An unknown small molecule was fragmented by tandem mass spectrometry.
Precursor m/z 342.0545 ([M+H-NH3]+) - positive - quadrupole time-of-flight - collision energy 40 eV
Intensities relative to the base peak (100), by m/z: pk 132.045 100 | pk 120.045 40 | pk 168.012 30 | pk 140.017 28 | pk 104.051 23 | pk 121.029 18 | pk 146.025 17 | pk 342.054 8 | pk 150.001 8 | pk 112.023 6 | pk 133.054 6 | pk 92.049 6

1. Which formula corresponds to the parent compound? C16H14N4O4S
2. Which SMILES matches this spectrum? c1cc(C(N)=O)ccc1NC(=O)CN1C=Nc2ccccc2S1(=O)=O
3. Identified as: 4-[2-(1,1-dioxo-2H-1lambda6,2,4-benzothiadiazin-2-yl)acetamido]benzamide
